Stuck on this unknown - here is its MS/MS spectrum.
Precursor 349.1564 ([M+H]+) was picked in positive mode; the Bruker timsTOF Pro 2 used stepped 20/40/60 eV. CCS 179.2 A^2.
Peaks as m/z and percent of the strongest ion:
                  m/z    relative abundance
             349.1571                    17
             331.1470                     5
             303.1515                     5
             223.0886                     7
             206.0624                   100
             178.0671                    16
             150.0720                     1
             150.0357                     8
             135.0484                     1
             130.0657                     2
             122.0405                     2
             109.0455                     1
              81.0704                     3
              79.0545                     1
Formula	C18H21FN2O4
Smiles	O=C(NC1CCC(C(=O)O)CC1)c1cc(N2CCCC2=O)ccc1F
